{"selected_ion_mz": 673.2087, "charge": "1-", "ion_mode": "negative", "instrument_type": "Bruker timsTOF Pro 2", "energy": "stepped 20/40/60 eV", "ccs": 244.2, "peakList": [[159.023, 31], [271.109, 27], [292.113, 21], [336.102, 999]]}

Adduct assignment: [2M-H]-. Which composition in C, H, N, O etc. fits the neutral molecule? C15H19N3O4S. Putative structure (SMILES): Cc1nc(S(=O)(=O)Nc2ccc(C(C)CC(=O)O)cc2)cn1C.
